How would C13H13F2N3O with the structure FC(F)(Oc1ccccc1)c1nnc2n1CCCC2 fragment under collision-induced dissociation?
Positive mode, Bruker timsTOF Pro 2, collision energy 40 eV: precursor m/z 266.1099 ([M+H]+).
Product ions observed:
ProductMz  Relative  ion
77.039  0.65  C6H5+
103.054  0.11
117.045  0.11
133.045  0.07
145.040  0.27
146.050  0.08
150.067  0.36  C7H8N3O+
158.053  0.07  C6H6F2N3+
170.073  0.17  C7H9FN3O+
172.069  1.00  C7H8F2N3+
173.076  0.62
204.057  0.15  C10H7FN3O+
205.064  0.06  C10H8FN3O+
226.098  0.27  C13H12N3O+
246.104  0.21  C13H13FN3O+
266.110  0.33  C13H14F2N3O+
